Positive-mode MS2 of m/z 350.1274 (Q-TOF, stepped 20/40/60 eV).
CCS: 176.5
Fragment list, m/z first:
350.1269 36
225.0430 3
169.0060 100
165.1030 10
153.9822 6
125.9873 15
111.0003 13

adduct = [M+H]+
formula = C17H20ClN3O3
smiles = COc1ccc(Cl)cc1C(=O)NC1CCC(Cc2nnc(C)o2)C1
